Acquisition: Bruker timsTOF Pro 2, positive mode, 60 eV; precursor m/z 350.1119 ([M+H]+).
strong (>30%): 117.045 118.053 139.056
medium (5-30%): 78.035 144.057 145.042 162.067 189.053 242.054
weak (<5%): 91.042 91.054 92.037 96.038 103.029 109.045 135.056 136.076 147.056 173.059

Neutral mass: 349.1038
Suggest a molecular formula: C17H14F3N3O2
Inferred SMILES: C(=O)(NC(c1ccc(OC)cc1)C(F)(F)F)c1ccc2nccn2c1
Known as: N-[2,2,2-trifluoro-1-(4-methoxyphenyl)ethyl]imidazo[1,2-a]pyridine-6-carboxamide
